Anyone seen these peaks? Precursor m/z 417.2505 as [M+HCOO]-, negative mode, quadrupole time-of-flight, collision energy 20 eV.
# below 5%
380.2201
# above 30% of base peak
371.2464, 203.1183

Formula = C21H32N4O2
Fragments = 371.2464 C21H31N4O2-; 203.1183 C12H15N2O-
Smiles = c1(C(=O)NC2CCN(C(=O)NCCC3CCN(C)CC3)CC2)ccccc1
